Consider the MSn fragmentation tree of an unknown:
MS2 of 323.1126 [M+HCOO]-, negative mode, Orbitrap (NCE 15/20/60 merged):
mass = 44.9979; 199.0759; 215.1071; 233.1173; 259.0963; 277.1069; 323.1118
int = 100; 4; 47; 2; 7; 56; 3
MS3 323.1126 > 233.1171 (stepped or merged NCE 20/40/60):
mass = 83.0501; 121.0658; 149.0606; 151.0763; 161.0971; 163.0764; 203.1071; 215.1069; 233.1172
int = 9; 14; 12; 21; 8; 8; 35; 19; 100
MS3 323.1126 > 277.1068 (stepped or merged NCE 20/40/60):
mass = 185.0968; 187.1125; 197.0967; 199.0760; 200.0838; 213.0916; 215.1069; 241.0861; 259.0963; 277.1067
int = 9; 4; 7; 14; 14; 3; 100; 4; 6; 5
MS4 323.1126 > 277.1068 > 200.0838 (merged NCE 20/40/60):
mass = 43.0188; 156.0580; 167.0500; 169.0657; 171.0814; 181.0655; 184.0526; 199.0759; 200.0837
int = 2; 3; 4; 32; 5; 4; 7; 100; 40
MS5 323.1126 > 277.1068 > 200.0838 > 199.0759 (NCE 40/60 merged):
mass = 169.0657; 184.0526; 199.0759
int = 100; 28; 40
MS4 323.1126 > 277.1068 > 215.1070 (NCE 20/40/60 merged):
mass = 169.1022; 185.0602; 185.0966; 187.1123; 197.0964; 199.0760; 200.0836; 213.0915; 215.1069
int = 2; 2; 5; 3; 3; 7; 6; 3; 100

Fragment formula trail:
C16H19O7- -(C2H2O4)-> C14H17O3-
C16H19O7- -(CH2O2)-> C15H17O5- -(C2H5O3)-> C13H12O2- -(H)-> C13H11O2-
C16H19O7- -(CH2O2)-> C15H17O5- -(CH2O3)-> C14H15O2-
Formula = C15H18O5
Smiles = CC1=C2C(=O)C=C(CO)C2C2OC(=O)C(C)C2C(O)C1
Name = 11beta,13-Dihydrolactucin
Main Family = Asteraceae
